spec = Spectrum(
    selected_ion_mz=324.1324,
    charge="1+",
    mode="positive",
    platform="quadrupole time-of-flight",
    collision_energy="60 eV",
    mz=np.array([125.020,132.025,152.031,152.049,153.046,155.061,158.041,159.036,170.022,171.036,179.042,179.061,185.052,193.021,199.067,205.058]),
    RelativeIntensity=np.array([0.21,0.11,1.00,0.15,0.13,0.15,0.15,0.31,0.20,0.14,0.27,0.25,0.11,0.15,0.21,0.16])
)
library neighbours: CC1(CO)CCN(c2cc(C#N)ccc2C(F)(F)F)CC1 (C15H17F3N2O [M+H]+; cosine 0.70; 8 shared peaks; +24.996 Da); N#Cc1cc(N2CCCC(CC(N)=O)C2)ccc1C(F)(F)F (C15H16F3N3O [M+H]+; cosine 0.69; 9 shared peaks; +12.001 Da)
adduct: [M+H]+
neutral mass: 323.1245
candidate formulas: C18H20ClF2N (-0.3 ppm), C16H16F3N3O (+1.8 ppm), C11H19F2N5O2S (+7.3 ppm); 42 CHNOPSFCl formulas within 10 ppm
formula: C16H16F3N3O
fragments: 179.042 C9H5F2N2+; 170.022 C8H3F3N+; 152.049 C11H6N+; 132.025 C8H3FN+
smiles: N#Cc1cc(NCC2CC(=O)N(C3CC3)C2)ccc1C(F)(F)F
